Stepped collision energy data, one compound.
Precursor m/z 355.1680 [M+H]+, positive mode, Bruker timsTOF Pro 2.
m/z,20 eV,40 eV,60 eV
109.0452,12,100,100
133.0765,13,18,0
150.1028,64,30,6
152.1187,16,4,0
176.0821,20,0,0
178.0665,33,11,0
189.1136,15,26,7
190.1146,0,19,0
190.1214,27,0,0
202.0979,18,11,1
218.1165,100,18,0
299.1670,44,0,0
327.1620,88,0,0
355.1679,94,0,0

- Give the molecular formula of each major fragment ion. 176.0821 C9H10N3O+, 152.1187 C8H14N3+, 150.1028 C8H12N3+, 133.0765 C8H9N2+, 109.0452 C7H6F+
- State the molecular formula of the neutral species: C18H19FN6O
- Deduced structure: c1(C2CCCN(C(=O)c3cn(Cc4cccc(F)c4)nn3)C2)ccn[nH]1
